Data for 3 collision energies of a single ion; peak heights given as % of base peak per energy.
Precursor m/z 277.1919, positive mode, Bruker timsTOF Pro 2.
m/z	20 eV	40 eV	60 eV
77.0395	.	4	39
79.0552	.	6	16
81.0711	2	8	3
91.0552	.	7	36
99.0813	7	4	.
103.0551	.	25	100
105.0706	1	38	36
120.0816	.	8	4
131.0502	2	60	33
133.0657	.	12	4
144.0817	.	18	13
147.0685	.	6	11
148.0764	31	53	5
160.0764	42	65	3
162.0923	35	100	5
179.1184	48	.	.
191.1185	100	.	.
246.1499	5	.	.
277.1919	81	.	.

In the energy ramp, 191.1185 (C11H15N2O+) starts as the base peak and 103.0551 (C8H7+) ends as it.
Q: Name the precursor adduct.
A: [M+H]+
Q: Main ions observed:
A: 191.1185 C11H15N2O+, 179.1184 C10H15N2O+, 162.0923 C10H12NO+, 160.0764 C10H10NO+, 148.0764 C9H10NO+, 147.0685 C9H9NO+, 144.0817 C10H10N+, 133.0657 C9H9O+
Q: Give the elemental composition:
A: C16H24N2O2
Q: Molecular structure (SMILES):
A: CNC(=O)c1cccc(CCNC2CCOCC2C)c1
Q: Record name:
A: N-methyl-3-{2-[(3-methyloxan-4-yl)amino]ethyl}benzamide
